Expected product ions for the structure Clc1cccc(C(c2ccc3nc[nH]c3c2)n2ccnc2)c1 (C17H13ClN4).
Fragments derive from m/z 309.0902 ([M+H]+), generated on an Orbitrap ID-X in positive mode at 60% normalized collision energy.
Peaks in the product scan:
152.062:2 179.073:5 205.076:74 206.084:100 240.045:2 241.053:5
